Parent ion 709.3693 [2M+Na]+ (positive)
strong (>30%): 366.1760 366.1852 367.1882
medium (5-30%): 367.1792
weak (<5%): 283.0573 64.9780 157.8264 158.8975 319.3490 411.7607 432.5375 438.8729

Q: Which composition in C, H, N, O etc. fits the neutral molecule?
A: C19H25N3O3
Q: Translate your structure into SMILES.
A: COCCn1ccc(C(=O)N2CC(C)CC2c2ccc(OC)cc2)n1
Q: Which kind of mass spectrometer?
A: Bruker timsTOF Pro 2
Q: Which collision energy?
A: 60 eV
Q: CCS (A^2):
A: 248.4
